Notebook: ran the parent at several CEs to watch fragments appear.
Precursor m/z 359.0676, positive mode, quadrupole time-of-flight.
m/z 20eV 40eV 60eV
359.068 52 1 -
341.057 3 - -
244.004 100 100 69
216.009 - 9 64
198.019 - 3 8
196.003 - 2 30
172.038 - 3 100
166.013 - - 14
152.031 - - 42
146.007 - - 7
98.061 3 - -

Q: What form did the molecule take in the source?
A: [M+H]+
Q: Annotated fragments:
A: 244.004 C10H5F3NOS+
Q: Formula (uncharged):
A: C15H13F3N2O3S
Q: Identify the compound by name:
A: 1-[3-methyl-6-(trifluoromethyl)thieno[2,3-b]pyridine-2-carbonyl]pyrrolidine-3-carboxylic acid
Q: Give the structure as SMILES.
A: Cc1c(C(=O)N2CCC(C(=O)O)C2)sc2nc(C(F)(F)F)ccc12
